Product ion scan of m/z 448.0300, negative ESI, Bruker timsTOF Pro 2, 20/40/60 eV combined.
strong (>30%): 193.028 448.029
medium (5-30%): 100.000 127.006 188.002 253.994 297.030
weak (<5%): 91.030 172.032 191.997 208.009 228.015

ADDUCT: [M-H]-
NEUTRAL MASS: 449.0370
FORMULA: C18H11Cl2F2N7O
PRECURSOR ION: C18H10Cl2F2N7O-
RDBE: 15
SMILES: O=C(Nc1ccc(-n2cncn2)c(Cl)c1)c1cnn(-c2ncccc2Cl)c1C(F)F
